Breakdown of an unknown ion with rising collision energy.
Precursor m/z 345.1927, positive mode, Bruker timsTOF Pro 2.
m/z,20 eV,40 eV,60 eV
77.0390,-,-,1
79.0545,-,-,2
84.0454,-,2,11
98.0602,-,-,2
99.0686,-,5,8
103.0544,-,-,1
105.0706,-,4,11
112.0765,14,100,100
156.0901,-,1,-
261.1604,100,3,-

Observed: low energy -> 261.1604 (C15H21N2O2+) base peak; high energy -> 112.0765 (C6H10NO+) base peak.
Adduct	[M+H]+
Fragments	261.1604 C15H21N2O2+; 112.0765 C6H10NO+; 105.0706 C8H9+; 84.0454 C4H6NO+
Formula	C18H24N4O3
Smiles	Cc1cccc(CNC(=O)CN2CCOC(C)C2c2nc(C)no2)c1
